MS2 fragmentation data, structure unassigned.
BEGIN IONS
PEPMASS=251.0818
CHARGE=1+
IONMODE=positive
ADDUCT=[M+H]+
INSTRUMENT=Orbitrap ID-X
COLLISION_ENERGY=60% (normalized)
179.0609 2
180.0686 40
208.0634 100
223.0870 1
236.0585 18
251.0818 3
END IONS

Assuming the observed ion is [M+H]+, M is 251.0818 - 1.0073 = 250.0745 Da.
Note: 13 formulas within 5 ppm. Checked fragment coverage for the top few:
C7H12ClFN6O 0.0 ppm, 74%
C8H15F4O2P -0.2 ppm, 75%
C6H12FN6O2P +0.7 ppm, 100%
C15H10N2O2 +1.2 ppm, 100%
C7H11F5N2O2 +1.8 ppm, 75%
Tie-break: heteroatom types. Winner C15H10N2O2 (+1.2 ppm, RDBE 12); runner-up C6H12FN6O2P needs more element kinds.
Which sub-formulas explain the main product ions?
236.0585 C14H8N2O2+, loss of a methyl radical (CH3)
208.0634 C13H8N2O+, loss of C2H3O
Fragment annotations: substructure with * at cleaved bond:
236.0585 *Oc1ccc2c3ccnc4ccc(=O)n(c2c1)c43
Which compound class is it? Indolonaphthyridine alkaloids
Record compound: 9-Methoxycanthin-6-one [C15H10N2O2] COc1ccc2c3ccnc4ccc(=O)n(c2c1)c43
